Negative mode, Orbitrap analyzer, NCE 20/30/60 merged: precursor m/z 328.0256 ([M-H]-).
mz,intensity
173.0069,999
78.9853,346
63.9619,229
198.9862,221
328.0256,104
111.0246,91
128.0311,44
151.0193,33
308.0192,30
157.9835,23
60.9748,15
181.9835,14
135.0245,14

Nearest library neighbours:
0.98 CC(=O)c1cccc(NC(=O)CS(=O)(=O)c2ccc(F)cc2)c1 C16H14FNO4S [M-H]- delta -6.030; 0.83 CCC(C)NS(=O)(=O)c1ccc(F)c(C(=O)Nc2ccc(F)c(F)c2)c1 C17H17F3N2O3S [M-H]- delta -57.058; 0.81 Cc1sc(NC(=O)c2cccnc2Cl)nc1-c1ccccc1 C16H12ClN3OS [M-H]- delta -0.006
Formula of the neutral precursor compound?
C14H10F3NO3S
Annotate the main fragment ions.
308.0192 C14H8F2NO3S-, 128.0311 C6H4F2N-, 78.9853 CH3O2S-, 63.9619 O2S-
SMILES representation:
O=C(CS(=O)(=O)c1ccc(F)cc1)Nc1ccc(F)cc1F
